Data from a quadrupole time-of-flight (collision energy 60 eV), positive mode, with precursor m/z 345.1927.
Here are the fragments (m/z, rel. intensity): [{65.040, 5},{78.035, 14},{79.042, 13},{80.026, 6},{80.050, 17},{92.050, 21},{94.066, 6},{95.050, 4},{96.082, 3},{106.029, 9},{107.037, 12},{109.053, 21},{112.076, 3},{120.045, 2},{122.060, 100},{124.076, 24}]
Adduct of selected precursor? [M+H]+
Neutral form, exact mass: 344.1848
Molecular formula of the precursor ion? C18H25N4O3+
Based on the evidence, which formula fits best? C18H24N4O3
Count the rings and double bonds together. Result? 9
Connectivity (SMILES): COc1cncc(CN2CCCC(O)(Cc3nc(C4CC4)no3)C2)c1
Q: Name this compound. 3-[(3-cyclopropyl-1,2,4-oxadiazol-5-yl)methyl]-1-[(5-methoxypyridin-3-yl)methyl]piperidin-3-ol
